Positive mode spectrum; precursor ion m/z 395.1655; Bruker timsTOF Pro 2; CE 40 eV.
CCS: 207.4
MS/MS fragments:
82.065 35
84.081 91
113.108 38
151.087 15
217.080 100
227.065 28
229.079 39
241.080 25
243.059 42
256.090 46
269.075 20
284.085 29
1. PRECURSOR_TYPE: [M+H]+
2. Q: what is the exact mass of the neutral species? 394.1576
3. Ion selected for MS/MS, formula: C20H23N6OS+
4. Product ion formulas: 243.059 C13H11N2OS+; 227.065 C13H11N2S+; 217.080 C12H13N2S+; 84.081 C5H10N+; 82.065 C5H8N+
5. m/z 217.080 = C12H13N2S+
6. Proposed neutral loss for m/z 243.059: C7H12N4
7. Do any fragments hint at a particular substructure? 84.081 = tetrahydropyridinium (piperidine type)
8. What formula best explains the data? C20H22N6OS
9. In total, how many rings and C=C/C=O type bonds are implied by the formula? 13
10. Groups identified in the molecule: amide, secondary amine, benzene ring, piperidine, thiazole
11. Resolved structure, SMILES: O=C(Nc1nc(-c2ccc3c(c2)CCC3)cs1)c1cn(C2CCNCC2)nn1
